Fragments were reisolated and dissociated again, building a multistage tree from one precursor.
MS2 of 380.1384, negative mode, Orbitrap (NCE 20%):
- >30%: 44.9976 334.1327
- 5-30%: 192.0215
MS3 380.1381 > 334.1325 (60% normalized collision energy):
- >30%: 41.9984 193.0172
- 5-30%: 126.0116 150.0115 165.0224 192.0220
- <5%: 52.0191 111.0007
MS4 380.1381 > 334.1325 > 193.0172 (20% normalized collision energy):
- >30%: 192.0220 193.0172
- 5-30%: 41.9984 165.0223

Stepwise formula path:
C18H23ClN3O4- -(CH2O2)-> C17H21ClN3O2- -(C8H15NO)-> C9H6ClN2O-
1. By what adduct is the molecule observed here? [M+HCOO]-
2. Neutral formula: C17H22ClN3O2
3. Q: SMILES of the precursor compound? C1(C)CCCN(C(=O)NC2CC(=O)N(c3ccc(Cl)cc3)C2)C1
